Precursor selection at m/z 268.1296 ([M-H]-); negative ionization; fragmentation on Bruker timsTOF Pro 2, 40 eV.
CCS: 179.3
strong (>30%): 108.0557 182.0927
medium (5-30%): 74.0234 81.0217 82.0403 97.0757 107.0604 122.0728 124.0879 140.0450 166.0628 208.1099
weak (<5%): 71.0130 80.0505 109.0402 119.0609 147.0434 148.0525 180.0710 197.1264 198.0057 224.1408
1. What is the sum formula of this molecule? C12H19N3O4
2. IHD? 5
3. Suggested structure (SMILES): CC(C)OCC(=O)Nc1cnn(C(C)(C)C(=O)O)c1
